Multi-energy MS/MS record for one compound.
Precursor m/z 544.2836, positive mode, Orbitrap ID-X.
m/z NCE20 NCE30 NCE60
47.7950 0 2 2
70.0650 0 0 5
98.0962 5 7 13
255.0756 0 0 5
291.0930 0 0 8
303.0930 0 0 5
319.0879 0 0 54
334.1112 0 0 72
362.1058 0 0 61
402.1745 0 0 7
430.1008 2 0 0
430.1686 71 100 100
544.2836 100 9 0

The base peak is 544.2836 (C27H36F2N7O3+) when the collision energy is low and 430.1686 (C21H22F2N5O3+) when it is high.
Precursor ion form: [M+H]+
Top-ranked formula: C27H35F2N7O3
Structure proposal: COc1cc(C(=O)NC2CCN(C)CC2)ccc1Nc1ncc2c(n1)N(C1CCCC1)CC(F)(F)C(=O)N2C
